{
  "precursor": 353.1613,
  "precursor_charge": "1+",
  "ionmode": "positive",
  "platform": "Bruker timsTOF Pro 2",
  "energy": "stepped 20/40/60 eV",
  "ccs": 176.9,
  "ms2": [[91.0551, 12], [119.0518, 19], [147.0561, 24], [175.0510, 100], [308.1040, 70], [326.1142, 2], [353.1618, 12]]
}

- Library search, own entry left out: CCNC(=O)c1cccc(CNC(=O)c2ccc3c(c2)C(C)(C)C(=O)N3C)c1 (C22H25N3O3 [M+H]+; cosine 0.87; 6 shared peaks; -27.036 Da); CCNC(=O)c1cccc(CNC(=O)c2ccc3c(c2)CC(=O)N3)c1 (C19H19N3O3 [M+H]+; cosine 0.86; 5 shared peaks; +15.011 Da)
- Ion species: [M+H]+
- Molecular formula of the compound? C19H20N4O3
- Formula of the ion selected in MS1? C19H21N4O3+
- Exercise: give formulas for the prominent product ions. 308.1040 C17H14N3O3+; 175.0510 C9H7N2O2+; 147.0561 C8H7N2O+; 119.0518 C8H7O+; 91.0551 C7H7+
- Hallmark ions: 91.0551 = benzyl/tropylium
- Report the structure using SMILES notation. c1c(C(=O)NCc2cccc(C(=O)NCC)c2)c(-c2ccoc2)nn1C
